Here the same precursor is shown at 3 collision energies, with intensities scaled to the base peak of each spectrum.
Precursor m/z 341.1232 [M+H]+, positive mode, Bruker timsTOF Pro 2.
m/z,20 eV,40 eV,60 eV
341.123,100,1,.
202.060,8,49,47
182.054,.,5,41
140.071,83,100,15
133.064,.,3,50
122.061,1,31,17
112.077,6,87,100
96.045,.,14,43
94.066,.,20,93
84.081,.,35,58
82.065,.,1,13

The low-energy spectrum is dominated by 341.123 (C15H16F3N4O2+), the high-energy spectrum by 112.077 (C6H10NO+).
FORMULA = C15H15F3N4O2
SMILES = CN1CCC(C(=O)Nc2cc(C(F)(F)F)c3cn[nH]c3c2)CC1=O
